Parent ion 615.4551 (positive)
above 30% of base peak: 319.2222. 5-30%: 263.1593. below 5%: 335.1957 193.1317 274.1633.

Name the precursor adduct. [2M+Na]+
Molecular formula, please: C14H28N6O
Can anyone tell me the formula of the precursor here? C28H56N12NaO2+
How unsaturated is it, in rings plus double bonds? 4
Identify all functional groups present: alcohol; tertiary amine; piperidine
Write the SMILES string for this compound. CN(C)CC1(O)CCCN(Cc2nnnn2C(C)(C)C)C1
MS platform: Bruker timsTOF Pro 2
CE: 40 eV
CCS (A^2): 241.1
